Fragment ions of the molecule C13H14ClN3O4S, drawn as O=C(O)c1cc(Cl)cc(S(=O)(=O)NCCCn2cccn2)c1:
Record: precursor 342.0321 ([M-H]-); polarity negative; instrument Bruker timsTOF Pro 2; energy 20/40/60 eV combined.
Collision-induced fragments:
[64.971, 2];[67.031, 13];[174.962, 3];[188.049, 6];[189.974, 6];[298.042, 100];[342.033, 9]
